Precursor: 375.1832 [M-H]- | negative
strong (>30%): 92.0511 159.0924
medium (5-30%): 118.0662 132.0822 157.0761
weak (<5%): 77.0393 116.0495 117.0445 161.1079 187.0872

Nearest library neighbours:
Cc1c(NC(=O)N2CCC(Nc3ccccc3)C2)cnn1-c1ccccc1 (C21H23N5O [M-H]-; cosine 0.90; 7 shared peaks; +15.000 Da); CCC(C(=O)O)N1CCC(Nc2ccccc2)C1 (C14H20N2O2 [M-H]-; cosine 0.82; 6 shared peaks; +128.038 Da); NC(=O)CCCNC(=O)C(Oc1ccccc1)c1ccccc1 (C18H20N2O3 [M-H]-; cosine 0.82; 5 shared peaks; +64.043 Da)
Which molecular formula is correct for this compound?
C22H24N4O2
Structure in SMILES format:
Cc1nc(-c2ccc(NC(=O)N3CCC(Nc4ccccc4)C3)cc2)oc1C
Name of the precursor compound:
N-[4-(4,5-dimethyl-1,3-oxazol-2-yl)phenyl]-3-(phenylamino)pyrrolidine-1-carboxamide
Instrument:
Bruker timsTOF Pro 2
Energy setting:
60 eV
Collision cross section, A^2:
206.0
